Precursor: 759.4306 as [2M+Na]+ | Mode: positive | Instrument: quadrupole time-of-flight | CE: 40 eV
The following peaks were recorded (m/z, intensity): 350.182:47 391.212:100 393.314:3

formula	C21H28N4O2
precursor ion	C42H56N8NaO4+
rdbe	10
smiles	Cc1noc(C)c1NC(=O)N1CCC2(CCCN(Cc3ccccc3)C2)C1
